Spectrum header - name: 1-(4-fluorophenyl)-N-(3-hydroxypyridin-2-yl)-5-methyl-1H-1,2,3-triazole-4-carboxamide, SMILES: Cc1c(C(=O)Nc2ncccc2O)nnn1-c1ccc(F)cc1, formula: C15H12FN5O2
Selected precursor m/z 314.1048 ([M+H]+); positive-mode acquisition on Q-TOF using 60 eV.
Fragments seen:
30-100%: 94.030 / 95.030 / 121.041 / 136.056 / 148.057 | 5-30%: 74.017 / 75.024 / 101.039 / 111.050 / 135.050 / 138.072 / 147.055
CCS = 173.1
